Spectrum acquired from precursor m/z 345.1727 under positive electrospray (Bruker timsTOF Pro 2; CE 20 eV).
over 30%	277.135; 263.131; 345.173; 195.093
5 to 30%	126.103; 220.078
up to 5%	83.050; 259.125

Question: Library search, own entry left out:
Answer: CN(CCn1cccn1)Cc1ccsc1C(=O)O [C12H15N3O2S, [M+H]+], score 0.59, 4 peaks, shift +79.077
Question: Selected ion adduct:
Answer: [M+H]+
Question: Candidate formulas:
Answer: C20H25ClN2O (-0.3 ppm), C18H21FN4O2 (+1.7 ppm), C21H28S2 (+6.3 ppm); 54 CHNOPSFCl formulas within 10 ppm
Question: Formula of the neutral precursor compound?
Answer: C18H21FN4O2
Question: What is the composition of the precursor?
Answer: C18H22FN4O2+
Question: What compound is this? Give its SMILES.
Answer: CC1CC1C(=O)Nc1ccc(F)cc1C(=O)NCCCn1ccnc1
Question: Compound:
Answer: 5-fluoro-N-[3-(1H-imidazol-1-yl)propyl]-2-(2-methylcyclopropaneamido)benzamide
